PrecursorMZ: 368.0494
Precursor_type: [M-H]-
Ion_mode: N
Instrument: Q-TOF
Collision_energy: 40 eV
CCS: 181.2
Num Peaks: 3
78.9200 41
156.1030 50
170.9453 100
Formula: C16H20BrNO4
Fragments: 170.9453 C6H4BrO-, 156.1030 C8H14NO2-, 78.9200 Br-
Diagnostic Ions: 78.9200 = bromide
Rdbe: 7
Smiles: N1(C(=O)COc2cccc(Br)c2)CCCC(CCC(=O)O)C1
